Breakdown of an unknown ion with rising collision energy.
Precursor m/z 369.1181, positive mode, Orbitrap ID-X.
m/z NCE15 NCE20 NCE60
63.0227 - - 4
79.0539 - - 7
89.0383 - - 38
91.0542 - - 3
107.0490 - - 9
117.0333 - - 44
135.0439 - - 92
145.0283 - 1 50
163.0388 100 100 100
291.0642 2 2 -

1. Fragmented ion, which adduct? [M+H]+
2. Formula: C17H20O9
3. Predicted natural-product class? Shikimates and Phenylpropanoids / Phenylpropanoids (C6-C3) / Cinnamic acids and derivatives
4. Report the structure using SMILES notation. COC(=O)C1(O)CC(O)C(O)C(OC(=O)C=Cc2ccc(O)c(O)c2)C1
